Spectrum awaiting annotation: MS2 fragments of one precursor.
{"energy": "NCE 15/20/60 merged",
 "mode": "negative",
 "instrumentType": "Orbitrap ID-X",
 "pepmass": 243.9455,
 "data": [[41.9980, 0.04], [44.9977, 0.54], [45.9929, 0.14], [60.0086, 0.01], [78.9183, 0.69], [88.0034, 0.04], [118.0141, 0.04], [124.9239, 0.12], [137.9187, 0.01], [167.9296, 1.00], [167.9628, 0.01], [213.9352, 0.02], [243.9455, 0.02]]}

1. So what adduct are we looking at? [M+HCOO]-
2. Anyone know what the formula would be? C3H6BrNO4
3. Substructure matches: alcohol; nitro
4. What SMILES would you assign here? O=[N+]([O-])C(Br)(CO)CO
5. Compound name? bronopol
